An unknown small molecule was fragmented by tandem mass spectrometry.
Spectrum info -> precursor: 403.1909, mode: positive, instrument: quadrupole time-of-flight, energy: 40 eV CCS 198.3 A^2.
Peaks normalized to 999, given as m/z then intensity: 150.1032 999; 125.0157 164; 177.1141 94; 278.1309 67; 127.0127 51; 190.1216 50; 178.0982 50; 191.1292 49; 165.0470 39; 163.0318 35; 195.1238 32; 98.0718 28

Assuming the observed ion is [M+H]+, M is 403.1909 - 1.0073 = 402.1836 Da.
Mass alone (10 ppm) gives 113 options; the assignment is C21H27ClN4O2, error +3.4 ppm, RDBE 10.
MS2 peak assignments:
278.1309 C16H21ClNO+, loss of C5H7N3O
191.1292 C10H15N4+, loss of C11H13ClO2
190.1216 C12H16NO+, loss of C9H12ClN3O
178.0982 C9H12N3O+, loss of C12H16ClNO
177.1141 C9H13N4+, loss of C12H15ClO2
165.0470 C10H10Cl+, loss of C11H18N4O2
163.0318 C10H8Cl+, loss of C11H20N4O2
150.1032 C8H12N3+, loss of C13H16ClNO2
125.0157 C7H6Cl+, loss of C14H22N4O2; chlorobenzyl
Substructure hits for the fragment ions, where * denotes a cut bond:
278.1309 *CCCC(*)NCC1(c2ccccc2Cl)CCOCC1
190.1216 *NCC1(c2ccccc2*)CCOCC1
178.0982 *C1CCCN(c2ccn(C)n2)C1=O
Answer: 3-({[4-(2-chlorophenyl)oxan-4-yl]methyl}amino)-1-(1-methyl-1H-pyrazol-3-yl)piperidin-2-one; C21H27ClN4O2; Cn1ccc(N2CCCC(NCC3(c4ccccc4Cl)CCOCC3)C2=O)n1
